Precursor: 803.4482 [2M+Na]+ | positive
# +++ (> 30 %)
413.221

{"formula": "C25H30N2O2", "instrument": "Bruker timsTOF Pro 2", "collision_energy": "stepped 20/40/60 eV", "ccs": "289.0"}
